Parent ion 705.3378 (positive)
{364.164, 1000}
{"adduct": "[2M+Na]+", "formula": "C19H23N3O3", "rdbe": "10", "instrument": "Bruker timsTOF Pro 2", "collision_energy": "40 eV", "ccs": "261.2"}
